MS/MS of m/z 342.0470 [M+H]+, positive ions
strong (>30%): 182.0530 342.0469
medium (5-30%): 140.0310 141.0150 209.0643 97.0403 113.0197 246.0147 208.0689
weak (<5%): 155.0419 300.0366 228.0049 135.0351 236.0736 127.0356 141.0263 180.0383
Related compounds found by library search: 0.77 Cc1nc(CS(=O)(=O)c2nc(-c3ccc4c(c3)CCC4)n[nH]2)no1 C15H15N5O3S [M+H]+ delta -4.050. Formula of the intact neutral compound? C12H9F2N5O3S. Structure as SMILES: Cc1nc(CS(=O)(=O)c2nc(-c3cc(F)cc(F)c3)n[nH]2)no1. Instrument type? Bruker timsTOF Pro 2. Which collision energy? stepped 20/40/60 eV. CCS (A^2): 172.8.
